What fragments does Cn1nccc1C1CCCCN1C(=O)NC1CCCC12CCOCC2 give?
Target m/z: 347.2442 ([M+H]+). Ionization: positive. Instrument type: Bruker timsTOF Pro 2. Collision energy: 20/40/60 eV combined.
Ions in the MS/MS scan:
83.061 (51), 84.081 (582), 95.061 (224), 95.086 (64), 121.077 (121), 122.085 (53), 149.108 (111), 166.135 (188), 192.114 (999), 347.244 (775)
Collision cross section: 179.0
